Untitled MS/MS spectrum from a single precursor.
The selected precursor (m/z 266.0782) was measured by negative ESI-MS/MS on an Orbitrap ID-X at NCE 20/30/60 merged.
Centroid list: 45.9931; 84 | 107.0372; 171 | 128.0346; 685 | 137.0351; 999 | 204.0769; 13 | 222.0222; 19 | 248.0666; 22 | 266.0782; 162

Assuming [M-H]-, what neutral mass results? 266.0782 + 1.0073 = 267.0855 Da.
Within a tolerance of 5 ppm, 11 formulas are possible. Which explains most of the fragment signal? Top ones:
C11H13N3O5 -0.2 ppm, 99%
C9H15F2N3O2S +0.6 ppm, 98%
C10H19FNO2PS -1.3 ppm, 14%
C11H19ClFNOS -1.9 ppm, 10%
C8H14FN3O6 -4.4 ppm, 47%
With C11H13N3O5, the peak at m/z 204.0769 becomes C10H10N3O2-; with C9H15F2N3O2S it stays unassigned.
Given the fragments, C11H13N3O5 is the most plausible formula (-0.2 ppm; RDBE 7).
Interpretation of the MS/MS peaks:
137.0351 C6H5N2O2-, loss of pyroglutamic acid (C5H7NO3)
128.0346 C5H6NO3-, loss of C6H6N2O2
107.0372 C6H5NO-, loss of C5H7N2O4
45.9931 NO2-, loss of C11H12N2O3
Substructures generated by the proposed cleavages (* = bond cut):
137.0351 *Nc1ccc([N+](=O)[O-])cc1
128.0346 *C(=O)CCC(N)C(=O)O
107.0372 *c1ccc([N+](*)=O)cc1
What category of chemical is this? Organic acids and derivatives > Carboxylic acids and derivatives > Amino acids, peptides, and analogues
The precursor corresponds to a C11H13N3O5 species with structure NC(CCC(=O)Nc1ccc([N+](=O)[O-])cc1)C(=O)O.
Isomers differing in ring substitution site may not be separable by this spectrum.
